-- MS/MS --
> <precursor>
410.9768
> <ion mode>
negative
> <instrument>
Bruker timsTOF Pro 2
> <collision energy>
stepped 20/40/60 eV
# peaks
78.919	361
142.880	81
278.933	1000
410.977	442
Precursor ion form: [M-H]-
Give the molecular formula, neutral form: C14H13BrN4O4S
Elucidated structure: COc1cc(Br)c(S(=O)(=O)Nc2ccc3[nH]nnc3c2)cc1OC
